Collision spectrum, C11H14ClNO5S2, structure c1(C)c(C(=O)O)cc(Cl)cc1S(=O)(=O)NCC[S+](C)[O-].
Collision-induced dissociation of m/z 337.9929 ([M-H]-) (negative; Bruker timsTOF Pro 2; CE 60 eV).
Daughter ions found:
large: [77.006 [C2H5OS-]]
medium: [79.957 [O3S-] 125.016 [C7H6Cl-] 170.967 [C7H4ClOS-] 188.978 [C7H6ClO2S-]]
small: [63.963 [O2S-] 64.970 [HO2S-] 88.994 [C2H3NOS-] 106.033 [C3H8NOS-]]
